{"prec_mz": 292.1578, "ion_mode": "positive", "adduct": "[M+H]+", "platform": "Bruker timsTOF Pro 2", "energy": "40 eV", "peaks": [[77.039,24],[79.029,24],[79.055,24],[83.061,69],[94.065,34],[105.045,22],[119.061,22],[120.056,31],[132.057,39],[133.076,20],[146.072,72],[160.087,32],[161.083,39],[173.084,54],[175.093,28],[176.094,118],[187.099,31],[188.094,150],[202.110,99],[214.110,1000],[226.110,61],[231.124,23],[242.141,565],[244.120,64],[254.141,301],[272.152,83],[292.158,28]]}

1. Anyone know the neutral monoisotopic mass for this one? 291.1495
2. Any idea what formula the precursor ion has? C14H19FN5O+
3. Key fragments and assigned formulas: 272.152 C14H18N5O+; 244.120 C12H14N5O+; 160.087 C9H10N3+; 94.065 C6H8N+; 83.061 C4H7N2+
4. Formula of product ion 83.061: C4H7N2+
5. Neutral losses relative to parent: FH (hydrogen fluoride) to 272.152
6. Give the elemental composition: C14H18FN5O
7. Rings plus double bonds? 8
8. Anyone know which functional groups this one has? alcohol; aniline nitrogen; piperidine; pyrazole
9. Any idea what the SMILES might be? Cc1ccn(-c2ccc(N3CCCC(F)(CO)C3)nn2)n1
